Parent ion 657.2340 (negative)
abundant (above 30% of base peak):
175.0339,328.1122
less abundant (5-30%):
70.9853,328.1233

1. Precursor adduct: [2M-H]-
2. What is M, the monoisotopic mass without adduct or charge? 329.1198
3. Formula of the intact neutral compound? C17H19N3O2S
4. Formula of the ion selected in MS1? C34H37N6O4S2-
5. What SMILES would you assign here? O=C(Nc1csnc1-c1ccccc1)NC1CCOC1C1CC1
6. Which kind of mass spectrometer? Bruker timsTOF Pro 2
7. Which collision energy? 40 eV
8. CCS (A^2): 248.5
